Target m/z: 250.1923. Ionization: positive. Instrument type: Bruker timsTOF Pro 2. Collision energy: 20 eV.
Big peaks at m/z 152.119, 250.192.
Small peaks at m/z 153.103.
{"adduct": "[M+H]+", "precursor_ion": "C14H24N3O+", "formula": "C14H23N3O", "groups": "amide, pyrimidine", "smiles": "Cc1cc(NC(=O)CCC(C)C)nc(C(C)C)n1", "name": "4-methyl-N-[6-methyl-2-(propan-2-yl)pyrimidin-4-yl]pentanamide"}
